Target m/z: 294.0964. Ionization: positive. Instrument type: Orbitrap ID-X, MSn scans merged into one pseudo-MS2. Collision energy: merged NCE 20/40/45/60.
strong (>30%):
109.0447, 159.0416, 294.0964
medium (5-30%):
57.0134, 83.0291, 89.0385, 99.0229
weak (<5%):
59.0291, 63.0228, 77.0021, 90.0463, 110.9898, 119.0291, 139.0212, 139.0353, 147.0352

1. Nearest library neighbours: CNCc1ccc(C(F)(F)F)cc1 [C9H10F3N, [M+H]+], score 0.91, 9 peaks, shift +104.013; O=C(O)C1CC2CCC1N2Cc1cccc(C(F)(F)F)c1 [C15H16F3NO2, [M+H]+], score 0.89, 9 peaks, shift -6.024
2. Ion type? [M+H]+
3. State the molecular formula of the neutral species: C13H10F3N5
4. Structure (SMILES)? FC(F)(F)c1cccc(CNc2ncnc3[nH]ncc23)c1
